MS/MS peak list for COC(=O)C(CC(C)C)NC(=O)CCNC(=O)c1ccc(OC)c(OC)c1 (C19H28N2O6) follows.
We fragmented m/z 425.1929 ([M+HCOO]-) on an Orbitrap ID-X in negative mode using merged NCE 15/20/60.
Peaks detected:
m/z (Th)     Rel. Int.    label
41.9980      20           CNO-
44.9976      39           CHO2-
110.0967     4            C7H12N-
123.0442     2            C7H7O2-
154.0861     6            C8H12NO2-
166.0860     26           C9H12NO2-
180.0653     29           C9H10NO3-
244.1200     3
259.1433     5            C15H19N2O2-
347.1591     100          C18H23N2O5-
379.1854     8            C19H27N2O6-
